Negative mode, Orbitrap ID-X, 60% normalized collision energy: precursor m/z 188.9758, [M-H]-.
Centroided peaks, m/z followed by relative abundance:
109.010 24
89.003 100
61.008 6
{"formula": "C7H4ClFO3", "fragments": "109.010 C6H2FO-; 89.003 C6HO-", "smiles": "O=C(O)c1cc(F)cc(Cl)c1O"}
